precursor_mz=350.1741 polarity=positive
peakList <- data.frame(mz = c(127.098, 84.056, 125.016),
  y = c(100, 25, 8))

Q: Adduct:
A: [M+H]+
Q: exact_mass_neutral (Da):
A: 349.1669
Q: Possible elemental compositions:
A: C17H24ClN5O (-0.3 ppm), C14H27N3O5S (-0.9 ppm), C15H20FN7O2 (+1.6 ppm), C8H25F2N9S2 (+7.4 ppm), C16H29FNO2PS (+7.9 ppm); 49 CHNOPSFCl formulas within 10 ppm
Q: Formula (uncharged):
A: C17H24ClN5O
Q: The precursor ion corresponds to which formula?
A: C17H25ClN5O+
Q: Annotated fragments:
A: 127.098 C5H11N4+, 125.016 C7H6Cl+, 84.056 C3H6N3+
Q: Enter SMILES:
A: CC(C)CC(NC(=O)N(C)Cc1ncnn1C)c1ccc(Cl)cc1
Q: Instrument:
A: Bruker timsTOF Pro 2
Q: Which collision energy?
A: 20 eV
Q: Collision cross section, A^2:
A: 187.8
